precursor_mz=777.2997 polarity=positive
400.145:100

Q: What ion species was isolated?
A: [2M+Na]+
Q: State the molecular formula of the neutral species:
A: C19H21F2N3O3
Q: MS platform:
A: Bruker timsTOF Pro 2
Q: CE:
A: 20 eV
Q: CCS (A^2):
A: 270.2
